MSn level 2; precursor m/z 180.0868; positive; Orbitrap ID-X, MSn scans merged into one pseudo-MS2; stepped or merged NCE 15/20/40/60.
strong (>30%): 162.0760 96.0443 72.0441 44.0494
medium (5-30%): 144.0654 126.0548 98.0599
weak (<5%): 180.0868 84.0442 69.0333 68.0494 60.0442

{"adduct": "[M+H]+", "candidate_formulas": "C6H13NO5 (+0.8 ppm), C7H17NS2 (-4.0 ppm)", "formula": "C6H13NO5", "np_class": "Carbohydrates > Aminosugars and aminoglycosides", "name": "D-Galactosamine", "smiles": "NC1C(O)OC(CO)C(O)C1O"}
